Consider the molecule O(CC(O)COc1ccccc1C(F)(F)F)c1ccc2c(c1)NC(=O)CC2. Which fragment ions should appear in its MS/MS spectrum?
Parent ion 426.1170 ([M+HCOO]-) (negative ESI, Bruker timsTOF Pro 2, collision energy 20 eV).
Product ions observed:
30-100%: 380.1120 [C19H17F3NO4-] 161.0218 [C7H4F3O-]
5-30%: 162.0562 [C9H8NO2-]
CCS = 193.4
